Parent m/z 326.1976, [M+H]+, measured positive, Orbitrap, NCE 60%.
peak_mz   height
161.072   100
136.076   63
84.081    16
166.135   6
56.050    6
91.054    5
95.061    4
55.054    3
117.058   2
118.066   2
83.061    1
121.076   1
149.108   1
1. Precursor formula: C18H24N5O+
2. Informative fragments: 84.081 = tetrahydropyridinium (piperidine type)
3. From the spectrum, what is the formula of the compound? C18H23N5O
4. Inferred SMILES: Cn1nccc1C1CCN(C(=O)Nc2ccc3c(n2)CCC3)CC1
